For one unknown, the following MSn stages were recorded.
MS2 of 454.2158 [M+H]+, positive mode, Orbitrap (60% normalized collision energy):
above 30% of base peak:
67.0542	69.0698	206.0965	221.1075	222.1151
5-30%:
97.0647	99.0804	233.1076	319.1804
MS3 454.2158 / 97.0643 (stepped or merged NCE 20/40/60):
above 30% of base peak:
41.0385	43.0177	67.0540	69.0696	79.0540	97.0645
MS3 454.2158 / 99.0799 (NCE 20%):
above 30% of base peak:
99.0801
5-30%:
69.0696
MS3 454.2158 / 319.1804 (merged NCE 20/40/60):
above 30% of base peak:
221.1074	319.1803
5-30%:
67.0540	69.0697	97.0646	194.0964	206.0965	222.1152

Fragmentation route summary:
C25H32N3O3S+, minus C19H23N3O2S gives C6H9O+
C25H32N3O3S+, minus C19H21N3O2S gives C6H11O+
C25H32N3O3S+, minus C4H9NO2S gives C21H23N2O+
Formula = C25H31N3O3S
Smiles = O=S1(=O)CCN(Cc2cc(NCC3CCOCC3)c3[nH]c(-c4ccccc4)cc3c2)CC1
